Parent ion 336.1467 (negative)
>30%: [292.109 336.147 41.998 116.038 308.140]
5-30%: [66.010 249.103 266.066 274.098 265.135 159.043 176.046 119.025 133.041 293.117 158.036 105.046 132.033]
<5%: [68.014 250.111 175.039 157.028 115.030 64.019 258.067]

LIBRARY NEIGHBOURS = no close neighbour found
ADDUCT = [M-H]-
FORMULA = C18H19N5O2
FRAGMENTS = 292.109 C17H14N3O2-, 274.098 C17H12N3O-, 158.036 C8H4N3O-, 157.028 C8H3N3O-, 41.998 CNO-
DIAGNOSTIC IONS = 41.998 = cyanate
GROUPS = amide, benzene ring
SMILES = CC(C)(C)c1ccc(Oc2nnnn2-c2ccc(C(N)=O)cc2)cc1
INSTRUMENT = Orbitrap ID-X, MSn scans merged into one pseudo-MS2
COLLISION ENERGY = stepped or merged NCE 20/30/40/60
